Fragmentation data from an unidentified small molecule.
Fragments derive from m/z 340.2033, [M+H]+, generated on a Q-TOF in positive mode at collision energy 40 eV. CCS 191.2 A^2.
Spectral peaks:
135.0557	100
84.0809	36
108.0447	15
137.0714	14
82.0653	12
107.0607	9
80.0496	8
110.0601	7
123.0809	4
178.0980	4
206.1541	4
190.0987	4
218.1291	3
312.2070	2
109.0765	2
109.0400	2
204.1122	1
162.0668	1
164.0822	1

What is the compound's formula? C20H25N3O2. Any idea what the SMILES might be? CCc1ncncc1C(=O)N1CCC(Oc2cc(C)ccc2C)CC1.
